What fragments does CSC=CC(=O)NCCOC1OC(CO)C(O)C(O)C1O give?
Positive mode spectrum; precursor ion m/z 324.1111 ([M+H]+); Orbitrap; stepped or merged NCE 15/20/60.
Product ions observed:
44.049  3 = C2H6N+ | 44.979  3 = CHS+ | 73.010  14 = C3H5S+ | 85.028  3 = C4H5O2+ | 101.005  92 = C4H5OS+
145.032  11 = C6H9O2S+ | 162.058  100 = C6H12NO2S+
